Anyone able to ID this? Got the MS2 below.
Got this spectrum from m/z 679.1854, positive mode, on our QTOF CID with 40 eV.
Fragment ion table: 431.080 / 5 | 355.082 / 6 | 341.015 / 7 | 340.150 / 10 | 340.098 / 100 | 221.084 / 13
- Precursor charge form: [2M+H]+
- Ion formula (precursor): C28H35N6O10S2+
- What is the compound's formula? C14H17N3O5S
- Proposed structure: CCN(c1cnn(C)c1)S(=O)(=O)c1ccc(OCC(=O)O)cc1
